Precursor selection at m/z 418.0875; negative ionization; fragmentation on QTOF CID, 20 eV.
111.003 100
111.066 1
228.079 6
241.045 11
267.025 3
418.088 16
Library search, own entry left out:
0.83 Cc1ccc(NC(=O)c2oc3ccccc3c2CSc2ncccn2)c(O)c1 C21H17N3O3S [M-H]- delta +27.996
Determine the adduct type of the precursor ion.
[M-H]-
Theoretical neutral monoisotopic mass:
419.0940
Provide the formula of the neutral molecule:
C22H17N3O4S
What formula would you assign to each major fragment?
267.025 C14H7N2O2S-, 241.045 C13H9N2OS-, 111.003 C4H3N2S-
Which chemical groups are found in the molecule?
ester; amide; methoxy; thioether; benzene ring; furan; pyrimidine
Give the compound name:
methyl 3-{3-[(pyrimidin-2-ylsulfanyl)methyl]-1-benzofuran-2-amido}benzoate
Top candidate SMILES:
COC(=O)c1cccc(NC(=O)c2oc3ccccc3c2CSc2ncccn2)c1
